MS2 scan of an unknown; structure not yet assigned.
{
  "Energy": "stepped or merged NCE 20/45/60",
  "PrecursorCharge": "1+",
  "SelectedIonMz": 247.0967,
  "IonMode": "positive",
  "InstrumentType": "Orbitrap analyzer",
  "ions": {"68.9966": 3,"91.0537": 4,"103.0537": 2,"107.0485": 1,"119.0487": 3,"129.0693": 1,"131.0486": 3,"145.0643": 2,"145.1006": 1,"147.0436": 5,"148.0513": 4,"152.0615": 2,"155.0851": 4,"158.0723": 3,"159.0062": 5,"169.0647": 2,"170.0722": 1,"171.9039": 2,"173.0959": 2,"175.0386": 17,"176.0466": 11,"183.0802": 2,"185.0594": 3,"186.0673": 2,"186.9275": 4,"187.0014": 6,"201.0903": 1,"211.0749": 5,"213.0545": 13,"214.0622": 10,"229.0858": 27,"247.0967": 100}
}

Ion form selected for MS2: [M+H]+
Best-fit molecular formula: C14H14O4
Deduced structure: CC1(C)Oc2cc3oc(=O)ccc3cc2CC1O
Any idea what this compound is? Decursinol, (-)-
